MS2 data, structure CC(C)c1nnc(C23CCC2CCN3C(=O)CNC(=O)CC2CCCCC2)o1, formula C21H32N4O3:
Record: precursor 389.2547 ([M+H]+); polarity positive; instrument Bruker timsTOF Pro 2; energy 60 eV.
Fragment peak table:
#mass/charge, RelativeIntensity %, ion
67.042, 2, C4H5N+
69.070, 3, C5H9+
79.054, 3, C6H7+
80.050, 3, C5H6N+
81.058, 3, C5H7N+
82.065, 36, C5H8N+
94.065, 4, C6H8N+
96.081, 100, C6H10N+
97.101, 25, C7H13+
108.081, 2, C7H10N+
113.071, 7, C5H9N2O+
121.076, 9, C7H9N2+
125.096, 8, C8H13O+
127.087, 8, C6H11N2O+
138.103, 21, C7H12N3+
208.145, 3, C11H18N3O+
220.109, 4, C11H14N3O2+
Collision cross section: 196.4
